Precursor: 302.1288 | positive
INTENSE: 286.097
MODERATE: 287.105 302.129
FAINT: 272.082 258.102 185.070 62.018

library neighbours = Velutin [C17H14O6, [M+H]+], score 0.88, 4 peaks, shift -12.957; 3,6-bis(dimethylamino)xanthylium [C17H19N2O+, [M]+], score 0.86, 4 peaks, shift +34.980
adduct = [M+H]+
candidate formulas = C19H15N3O (0.0 ppm), C12H25Cl2NO3 (+1.2 ppm), C8H20FN5O4S (-1.6 ppm); 18 CHNOPSFCl formulas within 5 ppm
formula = C19H15N3O
precursor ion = C19H16N3O+
neutral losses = CH3 (a methyl radical) to 287.105
np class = Alkaloids; Tryptophan alkaloids
groups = lactam; aniline nitrogen; benzene ring
name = Dehydroevodiamine
smiles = CN1C2=C3N=c4ccccc4=C3CCN2C(=O)c2ccccc21
reported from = Tetradium ruticarpum
instrument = Orbitrap ID-X
collision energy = NCE 60%
